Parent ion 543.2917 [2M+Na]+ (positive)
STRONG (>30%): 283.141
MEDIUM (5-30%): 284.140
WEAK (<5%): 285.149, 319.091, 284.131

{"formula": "C15H20N2O2", "fragments": "283.141 C15H20N2NaO2+", "instrument": "Bruker timsTOF Pro 2", "collision_energy": "20 eV", "ccs": "236.9"}
